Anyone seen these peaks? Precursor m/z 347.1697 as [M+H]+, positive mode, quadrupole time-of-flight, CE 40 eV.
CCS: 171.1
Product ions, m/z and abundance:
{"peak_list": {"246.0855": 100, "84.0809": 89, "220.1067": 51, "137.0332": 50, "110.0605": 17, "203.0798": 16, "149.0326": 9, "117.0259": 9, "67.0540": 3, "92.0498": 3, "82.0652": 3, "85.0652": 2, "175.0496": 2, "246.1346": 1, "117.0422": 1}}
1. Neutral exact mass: 346.1617
2. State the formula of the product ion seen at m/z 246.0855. C10H11F3N3O+
3. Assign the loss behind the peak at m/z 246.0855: C5H11NO
4. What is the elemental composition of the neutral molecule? C15H21F3N4O2
5. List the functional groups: urea; piperidine; pyrazole; trifluoromethyl
6. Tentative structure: O=C(NC1CCOCC1)N1CCC(n2ccc(C(F)(F)F)n2)CC1
